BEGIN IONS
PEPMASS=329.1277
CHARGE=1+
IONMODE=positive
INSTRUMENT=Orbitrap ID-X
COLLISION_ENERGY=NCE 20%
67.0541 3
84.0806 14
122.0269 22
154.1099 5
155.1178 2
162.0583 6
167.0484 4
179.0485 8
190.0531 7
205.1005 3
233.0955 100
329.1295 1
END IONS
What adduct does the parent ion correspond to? [M+H]+. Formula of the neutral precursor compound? C13H20N4O4S. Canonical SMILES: n1cccc(OC2CCCN(C(=O)CN(C)S(C)(=O)=O)C2)n1.
